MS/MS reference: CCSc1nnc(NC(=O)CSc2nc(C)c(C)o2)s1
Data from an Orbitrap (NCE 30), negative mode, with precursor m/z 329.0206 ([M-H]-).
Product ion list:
57.9750	16
128.0168	4
130.9609	4
136.0507	39
159.9998	2
183.0222	3
210.0331	100
255.0369	12
329.0191	4
